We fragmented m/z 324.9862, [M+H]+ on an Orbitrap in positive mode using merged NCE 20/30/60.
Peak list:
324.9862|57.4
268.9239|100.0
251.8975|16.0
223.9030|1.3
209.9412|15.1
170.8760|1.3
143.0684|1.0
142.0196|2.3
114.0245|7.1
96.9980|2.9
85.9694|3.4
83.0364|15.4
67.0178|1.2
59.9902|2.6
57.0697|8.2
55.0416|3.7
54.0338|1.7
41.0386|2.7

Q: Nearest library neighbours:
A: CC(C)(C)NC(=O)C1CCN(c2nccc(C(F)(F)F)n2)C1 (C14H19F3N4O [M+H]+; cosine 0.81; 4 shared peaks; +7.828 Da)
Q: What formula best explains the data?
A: C9H13IN2OS
Q: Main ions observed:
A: 268.9239 C5H6IN2OS+, 251.8975 C5H3INOS+, 114.0245 C4H6N2S+, 57.0697 C4H9+
Q: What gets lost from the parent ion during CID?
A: C4H8 (butene) to 268.9239
Q: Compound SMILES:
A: CCCCSc1nc(=O)c(I)c(C)[nH]1
